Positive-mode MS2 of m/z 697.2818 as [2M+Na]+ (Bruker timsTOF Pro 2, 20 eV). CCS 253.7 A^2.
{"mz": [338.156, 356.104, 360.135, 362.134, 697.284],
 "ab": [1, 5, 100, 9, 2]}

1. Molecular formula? C16H23N3O3S
